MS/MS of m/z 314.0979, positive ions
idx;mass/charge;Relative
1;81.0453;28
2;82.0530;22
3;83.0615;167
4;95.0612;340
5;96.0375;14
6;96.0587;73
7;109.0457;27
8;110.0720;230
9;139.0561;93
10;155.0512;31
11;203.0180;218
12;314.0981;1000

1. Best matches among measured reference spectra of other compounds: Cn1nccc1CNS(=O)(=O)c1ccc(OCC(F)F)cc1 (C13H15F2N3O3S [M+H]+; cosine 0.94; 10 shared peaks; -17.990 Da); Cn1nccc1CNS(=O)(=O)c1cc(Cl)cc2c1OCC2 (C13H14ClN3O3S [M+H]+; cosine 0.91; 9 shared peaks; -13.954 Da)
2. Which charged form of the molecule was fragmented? [M+H]+
3. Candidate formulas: C13H16FN3O3S (+3.1 ppm), C10H15ClF3N5O (-3.5 ppm), C16H15N3O2S (+6.8 ppm), C12H15F4NO4 (-9.9 ppm); 55 CHNOPSFCl formulas within 10 ppm
4. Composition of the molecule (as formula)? C13H16FN3O3S
5. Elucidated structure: COc1ccc(S(=O)(=O)NCc2ccnn2C)c(C)c1F
6. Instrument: Bruker timsTOF Pro 2
7. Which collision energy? 20/40/60 eV combined
8. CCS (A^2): 170.9
